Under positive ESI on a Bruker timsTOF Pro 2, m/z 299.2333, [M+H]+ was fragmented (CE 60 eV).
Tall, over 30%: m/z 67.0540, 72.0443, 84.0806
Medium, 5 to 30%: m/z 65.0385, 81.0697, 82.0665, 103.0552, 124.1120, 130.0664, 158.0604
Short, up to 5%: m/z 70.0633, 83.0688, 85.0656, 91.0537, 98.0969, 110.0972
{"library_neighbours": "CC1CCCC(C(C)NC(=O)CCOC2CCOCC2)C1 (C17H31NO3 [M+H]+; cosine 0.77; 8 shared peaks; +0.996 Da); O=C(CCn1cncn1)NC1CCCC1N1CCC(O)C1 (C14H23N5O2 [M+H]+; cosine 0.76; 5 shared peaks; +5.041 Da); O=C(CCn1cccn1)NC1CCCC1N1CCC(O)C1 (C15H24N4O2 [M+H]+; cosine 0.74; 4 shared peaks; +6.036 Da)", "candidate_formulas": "C16H30N2O3 (+1.3 ppm), C9H27FN8O2 (+6.4 ppm), C14H29F3N2O (+9.5 ppm); 5 CHNOPSFCl formulas within 10 ppm", "formula": "C16H30N2O3", "fragments": "124.1120 C8H14N+, 110.0972 C7H12N+, 84.0806 C5H10N+, 82.0665 C5H8N+, 81.0697 C6H9+, 72.0443 C3H6NO+, 67.0540 C5H7+, 65.0385 C5H5+", "diagnostic_ions": "84.0806 = tetrahydropyridinium (piperidine type)", "smiles": "CCN(C(=O)N1CCC(OC2CCOCC2)CC1)C(C)C"}
